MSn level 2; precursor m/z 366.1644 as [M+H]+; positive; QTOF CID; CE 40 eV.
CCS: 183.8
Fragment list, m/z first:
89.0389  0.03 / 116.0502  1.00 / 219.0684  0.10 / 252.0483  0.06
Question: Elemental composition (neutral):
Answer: C21H23N3OS
Question: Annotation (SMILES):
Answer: c1(CSc2ccccc2C(=O)N2CCN(CC)CC2)ccc(C#N)cc1
